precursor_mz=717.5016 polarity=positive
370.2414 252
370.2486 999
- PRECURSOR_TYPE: [2M+Na]+
- Neutral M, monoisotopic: 347.2573
- Molecular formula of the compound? C20H33N3O2
- Which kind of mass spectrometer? Bruker timsTOF Pro 2
- CE: 60 eV
- Collision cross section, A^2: 273.2
